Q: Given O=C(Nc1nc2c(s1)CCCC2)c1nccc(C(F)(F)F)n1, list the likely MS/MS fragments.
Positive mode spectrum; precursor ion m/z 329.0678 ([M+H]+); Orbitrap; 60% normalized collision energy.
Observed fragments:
79.0540=14.5%
95.0490=3.0%
99.0351=3.9%
138.9960=3.5%
141.0294=2.9%
149.0320=36.2%
153.0117=4.6%
165.0270=7.9%
181.0430=100.0%
311.0577=6.5%
329.0679=3.7%
